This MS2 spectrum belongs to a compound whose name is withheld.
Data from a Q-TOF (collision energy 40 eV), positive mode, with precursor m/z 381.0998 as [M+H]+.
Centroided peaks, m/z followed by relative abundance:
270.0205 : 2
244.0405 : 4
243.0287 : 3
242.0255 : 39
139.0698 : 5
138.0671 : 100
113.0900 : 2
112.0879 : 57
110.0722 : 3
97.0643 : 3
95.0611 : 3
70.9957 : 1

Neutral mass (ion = [M+H]+): 381.0998 - 1.0073 = 380.0925 Da.
formula_candidates=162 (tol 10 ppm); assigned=C17H15F3N4OS; error=+1.7 ppm; rdbe=11
Main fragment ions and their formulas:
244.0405 C11H9F3NS+, loss of C6H7N3O
242.0255 C11H7F3NS+, loss of C6H9N3O
138.0671 C6H8N3O+, loss of C11H8F3NS
112.0879 C5H10N3+, loss of C12H6F3NOS
Fragment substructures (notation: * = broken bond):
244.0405 *Cc1csc(-c2ccc(C(F)(F)F)cc2)n1
242.0255 *Cc1csc(-c2ccc(C(F)(F)F)cc2)n1
138.0671 *C(=O)Nc1cc(C)nn1C
112.0879 *Nc1cc(C)nn1C
It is N-(1,3-dimethyl-1H-pyrazol-5-yl)-2-{2-[4-(trifluoromethyl)phenyl]-1,3-thiazol-4-yl}acetamide, C17H15F3N4OS; SMILES string Cc1cc(NC(=O)Cc2csc(-c3ccc(C(F)(F)F)cc3)n2)n(C)n1.
